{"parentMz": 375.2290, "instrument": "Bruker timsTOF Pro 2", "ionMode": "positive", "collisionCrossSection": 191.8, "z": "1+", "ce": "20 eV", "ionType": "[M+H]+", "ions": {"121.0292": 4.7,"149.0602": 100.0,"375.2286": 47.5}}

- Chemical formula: C21H30N2O4
- Which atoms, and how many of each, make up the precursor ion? C21H31N2O4+
- What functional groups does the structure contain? amide, benzene ring, piperidine
- Elucidated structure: CCOc1ccc(C(=O)N2CCC(NC(=O)CCC3CCOC3)CC2)cc1
- What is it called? N-[1-(4-ethoxybenzoyl)piperidin-4-yl]-3-(oxolan-3-yl)propanamide
